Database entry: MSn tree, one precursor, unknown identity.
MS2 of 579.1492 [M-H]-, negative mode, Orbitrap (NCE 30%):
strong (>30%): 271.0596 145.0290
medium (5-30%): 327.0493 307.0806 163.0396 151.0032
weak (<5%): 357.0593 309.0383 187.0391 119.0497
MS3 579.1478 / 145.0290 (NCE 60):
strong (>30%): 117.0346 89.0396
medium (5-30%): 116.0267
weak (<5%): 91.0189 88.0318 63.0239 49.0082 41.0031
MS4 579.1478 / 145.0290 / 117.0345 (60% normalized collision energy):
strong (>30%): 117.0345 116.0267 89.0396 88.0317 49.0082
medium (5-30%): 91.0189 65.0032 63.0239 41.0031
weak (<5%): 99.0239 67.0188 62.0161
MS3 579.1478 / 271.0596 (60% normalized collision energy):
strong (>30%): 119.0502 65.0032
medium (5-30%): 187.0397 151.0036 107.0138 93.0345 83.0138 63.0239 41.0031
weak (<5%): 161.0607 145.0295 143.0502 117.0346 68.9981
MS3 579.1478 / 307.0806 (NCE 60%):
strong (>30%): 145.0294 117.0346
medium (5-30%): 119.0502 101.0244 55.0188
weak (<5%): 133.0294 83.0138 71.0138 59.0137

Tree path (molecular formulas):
C30H27O12-, minus C21H22O10 gives C9H5O2-, minus CO gives C8H5O-
C30H27O12-, minus C15H16O7 gives C15H11O5-
C30H27O12-, minus C15H12O5 gives C15H15O7-
1. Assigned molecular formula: C30H28O12
2. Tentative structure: O=C(C=Cc1ccc(O)cc1)OC1C(O)C(CO)OC(Oc2cc(O)c3c(c2)OC(c2ccc(O)cc2)CC3=O)C1O
3. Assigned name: 7-[3-O-(4-Hydroxycinnamoyl)-beta-D-glucopyranosyloxy]-4',5-dihydroxyflavanone
4. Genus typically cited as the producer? Mabea
